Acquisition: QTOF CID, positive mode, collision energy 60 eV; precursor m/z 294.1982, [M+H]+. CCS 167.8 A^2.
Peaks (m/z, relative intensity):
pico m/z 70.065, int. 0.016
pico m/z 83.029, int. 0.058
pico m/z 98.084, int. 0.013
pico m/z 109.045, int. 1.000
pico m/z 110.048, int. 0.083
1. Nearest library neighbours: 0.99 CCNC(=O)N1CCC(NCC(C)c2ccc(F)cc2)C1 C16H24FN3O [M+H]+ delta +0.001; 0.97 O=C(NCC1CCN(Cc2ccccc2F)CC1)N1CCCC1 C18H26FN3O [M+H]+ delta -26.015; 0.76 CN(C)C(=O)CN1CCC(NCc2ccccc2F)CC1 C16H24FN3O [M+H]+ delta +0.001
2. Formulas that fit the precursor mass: C13H25F2N3O2 (-1.9 ppm), C16H24FN3O (+2.0 ppm), C19H23N3 (+5.9 ppm), C9H21F2N9 (+7.2 ppm), C11H27N5O2S (+8.1 ppm); 10 CHNOPSFCl formulas within 10 ppm
3. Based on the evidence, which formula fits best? C16H24FN3O
4. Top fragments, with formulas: 109.045 C7H6F+
5. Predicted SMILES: CN1CCN(CCCNC(=O)Cc2cccc(F)c2)CC1
